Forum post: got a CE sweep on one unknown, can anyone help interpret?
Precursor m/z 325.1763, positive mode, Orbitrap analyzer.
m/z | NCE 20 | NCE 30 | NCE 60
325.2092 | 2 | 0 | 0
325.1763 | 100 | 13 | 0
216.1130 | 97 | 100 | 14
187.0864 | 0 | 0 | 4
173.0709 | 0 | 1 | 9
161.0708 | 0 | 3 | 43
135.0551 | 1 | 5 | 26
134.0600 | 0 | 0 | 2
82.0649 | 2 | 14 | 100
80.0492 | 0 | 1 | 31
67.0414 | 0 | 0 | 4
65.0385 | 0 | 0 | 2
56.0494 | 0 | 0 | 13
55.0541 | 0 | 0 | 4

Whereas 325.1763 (C17H21N6O+) is the most intense fragment under gentle conditions, 82.0649 (C5H8N+) prevails under harsh ones.
Precursor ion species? [M+H]+. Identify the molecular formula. C17H20N6O. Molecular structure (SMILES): c1ccc2oc(N3CCN(Cc4nnc5n4CCC5)CC3)nc2c1. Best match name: 2-[4-({5H,6H,7H-pyrrolo[2,1-c][1,2,4]triazol-3-yl}methyl)piperazin-1-yl]-1,3-benzoxazole.
